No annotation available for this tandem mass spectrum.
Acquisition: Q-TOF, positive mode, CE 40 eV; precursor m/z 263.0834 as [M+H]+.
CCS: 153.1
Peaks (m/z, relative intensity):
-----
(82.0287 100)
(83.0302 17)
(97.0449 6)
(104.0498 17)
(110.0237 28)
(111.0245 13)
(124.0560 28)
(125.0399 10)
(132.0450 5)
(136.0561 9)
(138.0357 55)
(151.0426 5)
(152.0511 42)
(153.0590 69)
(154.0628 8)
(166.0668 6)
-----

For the [M+H]+ case the neutral comes to 263.0834 - 1.0073 = 262.0761 Da.
33 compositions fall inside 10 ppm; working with C13H11FN2O3 (+2.9 ppm; RDBE 9).
Fragment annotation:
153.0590 C8H8FNO+, loss of C5H4NO2
152.0511 C8H7FNO+, loss of C5H5NO2
138.0357 C7H5FNO+, loss of C6H7NO2
124.0560 C7H7FN+, loss of C6H5NO3
110.0237 C5H4NO2+, loss of C8H8FNO
104.0498 C7H6N+, loss of C6H6FNO3
82.0287 C4H4NO+, loss of C9H8FNO2
Top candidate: 7-fluoro-4-(3-methyl-1,2-oxazole-5-carbonyl)-3,4-dihydro-2H-1,4-benzoxazine, C13H11FN2O3, SMILES Cc1cc(C(=O)N2CCOc3cc(F)ccc32)on1
